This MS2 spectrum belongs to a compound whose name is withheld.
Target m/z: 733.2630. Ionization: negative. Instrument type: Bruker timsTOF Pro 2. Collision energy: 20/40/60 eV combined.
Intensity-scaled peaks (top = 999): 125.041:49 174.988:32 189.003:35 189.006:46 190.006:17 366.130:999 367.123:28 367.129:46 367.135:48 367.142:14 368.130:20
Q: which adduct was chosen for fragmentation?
[2M-H]-
Molecular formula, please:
C17H22FN3O3S
Functional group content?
methoxy, sulfonamide, benzene ring, pyridine, aryl fluoride
Enter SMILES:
CCN(CC)c1ccc(CNS(=O)(=O)c2ccc(F)c(OC)c2)cn1
